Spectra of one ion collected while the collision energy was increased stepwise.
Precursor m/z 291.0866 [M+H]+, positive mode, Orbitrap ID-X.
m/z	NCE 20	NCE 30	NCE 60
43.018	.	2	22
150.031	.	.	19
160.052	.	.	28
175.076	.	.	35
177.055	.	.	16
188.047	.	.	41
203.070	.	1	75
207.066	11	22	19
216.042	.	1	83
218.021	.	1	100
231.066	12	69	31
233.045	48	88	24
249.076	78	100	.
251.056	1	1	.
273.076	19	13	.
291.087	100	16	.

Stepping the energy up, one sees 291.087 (C15H15O6+) lose its lead to 218.021 (C11H6O5+).
Question: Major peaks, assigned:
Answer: 273.076 C15H13O5+, 249.076 C13H13O5+, 233.045 C12H9O5+, 231.066 C13H11O4+, 218.021 C11H6O5+, 216.042 C12H8O4+, 207.066 C11H11O4+, 203.070 C12H11O3+
Question: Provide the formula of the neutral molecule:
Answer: C15H14O6
Question: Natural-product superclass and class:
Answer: Polyketides > Naphthalenes
Question: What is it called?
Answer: O8-Demethylfonsecin B
Question: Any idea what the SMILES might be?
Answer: COc1cc(O)cc2cc3c(c(O)c12)C(=O)CC(C)(O)O3
